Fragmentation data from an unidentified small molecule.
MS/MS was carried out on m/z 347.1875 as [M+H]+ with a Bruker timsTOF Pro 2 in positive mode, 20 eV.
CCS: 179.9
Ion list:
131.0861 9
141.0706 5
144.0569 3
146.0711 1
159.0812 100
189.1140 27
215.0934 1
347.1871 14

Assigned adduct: [M+H]+. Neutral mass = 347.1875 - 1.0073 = 346.1802 Da.
Of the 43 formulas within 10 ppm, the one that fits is C21H22N4O (+2.5 ppm, RDBE 13).
Peak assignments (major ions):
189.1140 C10H13N4+, loss of C11H10O
159.0812 C11H11O+, loss of C10H12N4
141.0706 C11H9+, loss of C10H14N4O
131.0861 C10H11+, loss of C11H12N4O
Structure: Cc1ccccc1C1CC1C(=O)N1CCN(c2ccc(C#N)cn2)CC1 (C21H22N4O).
